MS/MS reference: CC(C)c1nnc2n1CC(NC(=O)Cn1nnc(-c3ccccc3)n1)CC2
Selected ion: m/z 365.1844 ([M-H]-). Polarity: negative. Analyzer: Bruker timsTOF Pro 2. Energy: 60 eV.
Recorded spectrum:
strong (>30%): 117.0454 [C7H5N2-] 102.0354 89.0397
medium (5-30%): 162.1036 [C9H12N3-] 145.0529 [C7H5N4-] 104.0510
weak (<5%): 119.0508 77.0391 [C6H5-]
Ion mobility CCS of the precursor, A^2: 196.0
